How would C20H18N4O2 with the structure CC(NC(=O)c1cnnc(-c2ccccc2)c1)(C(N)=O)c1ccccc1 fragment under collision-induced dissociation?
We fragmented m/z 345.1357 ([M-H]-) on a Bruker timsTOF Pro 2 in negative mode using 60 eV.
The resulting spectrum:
mz=115.0544, intensity=100, annotation=C9H7- / mz=127.0552, intensity=71 / mz=101.0385, intensity=43, annotation=C8H5- / mz=215.0842, intensity=31 / mz=143.0495, intensity=28 / mz=140.0506, intensity=26, annotation=C10H6N- / mz=231.1106, intensity=23 / mz=157.0546, intensity=23
Collision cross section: 200.5
